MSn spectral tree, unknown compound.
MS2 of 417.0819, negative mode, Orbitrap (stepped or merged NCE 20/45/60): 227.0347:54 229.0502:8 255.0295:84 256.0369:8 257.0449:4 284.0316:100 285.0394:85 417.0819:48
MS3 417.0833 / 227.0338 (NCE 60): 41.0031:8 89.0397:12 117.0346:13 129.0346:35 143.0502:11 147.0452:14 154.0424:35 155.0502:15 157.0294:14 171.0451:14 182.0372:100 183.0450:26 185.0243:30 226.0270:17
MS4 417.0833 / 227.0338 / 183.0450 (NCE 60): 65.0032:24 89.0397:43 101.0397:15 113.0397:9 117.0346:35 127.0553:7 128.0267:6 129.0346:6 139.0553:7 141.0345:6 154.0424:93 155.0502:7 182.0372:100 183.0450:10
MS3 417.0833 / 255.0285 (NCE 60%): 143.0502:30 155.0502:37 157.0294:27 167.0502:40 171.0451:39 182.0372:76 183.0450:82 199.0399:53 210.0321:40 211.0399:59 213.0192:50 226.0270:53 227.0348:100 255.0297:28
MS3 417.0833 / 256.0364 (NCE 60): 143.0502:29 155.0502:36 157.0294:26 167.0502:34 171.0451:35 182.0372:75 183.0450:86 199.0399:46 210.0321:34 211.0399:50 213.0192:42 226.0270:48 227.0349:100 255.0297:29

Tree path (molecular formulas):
C20H17O10-, minus C6H10O5 gives C14H7O5-
C20H17O10-, minus C6H9O5 gives C14H8O5-
1. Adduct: [M-H]-
2. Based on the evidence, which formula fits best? C20H18O10
3. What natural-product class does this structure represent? Shikimates and Phenylpropanoids; Flavonoids; Flavonols
4. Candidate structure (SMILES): O=c1c(OC2OC(CO)C(O)C2O)c(-c2ccc(O)cc2)oc2cc(O)cc(O)c12
5. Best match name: Juglanin
6. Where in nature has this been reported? Rosa gallica, Polygonum aviculare and 25 more
